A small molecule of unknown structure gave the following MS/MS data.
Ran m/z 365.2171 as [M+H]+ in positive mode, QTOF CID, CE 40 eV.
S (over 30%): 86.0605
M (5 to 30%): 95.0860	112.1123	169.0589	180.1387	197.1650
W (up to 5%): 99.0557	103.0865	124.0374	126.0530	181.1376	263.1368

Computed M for [M+H]+: 365.2171 - 1.0073 = 364.2098
Taking C16H27F3N4O2 from the 36 candidates at 10 ppm (+3.3 ppm error, RDBE 4).
Fragment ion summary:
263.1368 C12H18F3N2O+, loss of C4H10N2O
197.1650 C11H21N2O+, loss of C5H7F3N2O
180.1387 C11H18NO+, loss of C5H10F3N3O
169.0589 C5H8F3N2O+, loss of C11H20N2O
126.0530 C4H7F3N+, loss of C12H21N3O2
112.1123 C7H14N+, loss of C9H14F3N3O2
103.0865 C4H11N2O+, loss of C12H17F3N2O
95.0860 C7H11+, loss of C9H17F3N4O2
86.0605 C4H8NO+, loss of C12H20F3N3O
These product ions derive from CC(=O)N1CCN(C(=O)NC(CCN)C(F)(F)F)CC12CCCCC2, molecular formula C16H27F3N4O2.
